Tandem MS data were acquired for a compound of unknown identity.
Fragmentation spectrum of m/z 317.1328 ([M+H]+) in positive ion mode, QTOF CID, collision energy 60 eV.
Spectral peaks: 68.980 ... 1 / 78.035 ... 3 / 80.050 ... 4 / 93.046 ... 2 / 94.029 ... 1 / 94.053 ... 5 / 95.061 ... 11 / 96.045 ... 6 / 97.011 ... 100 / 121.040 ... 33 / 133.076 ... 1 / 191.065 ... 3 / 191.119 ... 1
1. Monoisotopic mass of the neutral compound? 316.1245
2. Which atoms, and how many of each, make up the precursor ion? C17H21N2O2S+
3. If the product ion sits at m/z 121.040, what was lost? C11H16OS
4. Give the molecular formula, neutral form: C17H20N2O2S
5. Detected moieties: amide, pyridine, thiophene
6. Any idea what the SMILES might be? CC1CC(C)C(C(=O)N(Cc2ccsc2)c2cccnc2)O1
7. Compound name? 3,5-dimethyl-N-(pyridin-3-yl)-N-[(thiophen-3-yl)methyl]oxolane-2-carboxamide
